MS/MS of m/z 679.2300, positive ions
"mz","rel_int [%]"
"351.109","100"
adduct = [2M+Na]+
formula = C13H20N4O4S
fragments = 351.109 C13H20N4NaO4S+
instrument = Bruker timsTOF Pro 2
collision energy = stepped 20/40/60 eV
ccs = 255.0
